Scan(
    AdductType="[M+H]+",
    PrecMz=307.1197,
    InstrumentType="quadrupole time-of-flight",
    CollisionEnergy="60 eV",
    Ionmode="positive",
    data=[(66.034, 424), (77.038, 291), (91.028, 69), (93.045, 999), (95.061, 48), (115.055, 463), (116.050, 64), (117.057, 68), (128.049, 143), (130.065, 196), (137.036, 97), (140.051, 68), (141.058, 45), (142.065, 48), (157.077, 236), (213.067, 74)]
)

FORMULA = C17H14N4O2
SMILES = Cc1cnc(C(=O)Nc2cccnc2Oc2ccccc2)cn1
